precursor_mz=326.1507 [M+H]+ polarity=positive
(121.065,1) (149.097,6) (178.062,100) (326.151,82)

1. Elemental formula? C18H19N3O3
2. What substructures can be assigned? ester; methoxy; benzene ring; pyridine; imidazole
3. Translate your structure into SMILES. COc1ccc(C(C)COC(=O)c2cnc3c(c2)ncn3C)cc1
4. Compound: 2-(4-methoxyphenyl)propyl 3-methyl-3H-imidazo[4,5-b]pyridine-6-carboxylate
5. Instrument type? Bruker timsTOF Pro 2
6. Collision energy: 20 eV
7. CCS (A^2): 171.9
